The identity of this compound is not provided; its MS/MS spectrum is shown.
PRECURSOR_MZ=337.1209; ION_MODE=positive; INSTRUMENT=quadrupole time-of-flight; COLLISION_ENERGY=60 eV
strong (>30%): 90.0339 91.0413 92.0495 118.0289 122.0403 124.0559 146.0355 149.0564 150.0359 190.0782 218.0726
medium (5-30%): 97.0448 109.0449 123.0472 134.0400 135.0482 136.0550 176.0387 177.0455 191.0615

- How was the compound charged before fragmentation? [M+H]+
- Formula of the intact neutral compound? C17H13FN6O
- Molecular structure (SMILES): Cn1cnc(-c2ccc(F)cc2)c1NC(=O)c1cccc2nn[nH]c12
- What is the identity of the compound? N-[4-(4-fluorophenyl)-1-methyl-1H-imidazol-5-yl]-1H-1,2,3-benzotriazole-7-carboxamide
